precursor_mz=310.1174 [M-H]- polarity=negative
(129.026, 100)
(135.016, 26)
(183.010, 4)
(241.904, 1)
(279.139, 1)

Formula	C15H16F3N3O
Fragments	135.016 C4H2F3N2-; 129.026 C5H3F2N2-
Rdbe	8
Smiles	Cc1ccccc1CCNC(=O)Cn1ccc(C(F)(F)F)n1
Name	N-[2-(2-methylphenyl)ethyl]-2-[3-(trifluoromethyl)-1H-pyrazol-1-yl]acetamide
Instrument	Bruker timsTOF Pro 2
Collision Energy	40 eV
Ccs	182.7
